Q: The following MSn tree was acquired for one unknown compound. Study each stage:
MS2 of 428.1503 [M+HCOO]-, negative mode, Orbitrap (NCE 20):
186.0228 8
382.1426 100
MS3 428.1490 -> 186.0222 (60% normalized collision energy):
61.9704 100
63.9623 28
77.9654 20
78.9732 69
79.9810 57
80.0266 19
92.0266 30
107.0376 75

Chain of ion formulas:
C18H26N3O7S- -(C11H18N2O4)-> C7H8NO3S-
Q: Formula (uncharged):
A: C17H25N3O5S
Q: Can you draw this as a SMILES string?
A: C=CCN1CCCC1CNC(=O)c1cc(S(N)(=O)=O)cc(OC)c1OC
Q: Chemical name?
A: Veralipride
